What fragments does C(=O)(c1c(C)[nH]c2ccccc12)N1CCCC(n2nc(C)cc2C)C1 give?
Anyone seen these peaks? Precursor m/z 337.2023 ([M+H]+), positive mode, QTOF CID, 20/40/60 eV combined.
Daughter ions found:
strong (>30%): 158.0610 [C10H8NO+] 180.1505 [C10H18N3+]
medium (5-30%): 84.0811 [C5H10N+] 103.0550 130.0660 [C9H8N+] 337.2029 [C20H25N4O+]
weak (<5%): 77.0390 [C6H5+]
CCS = 179.9
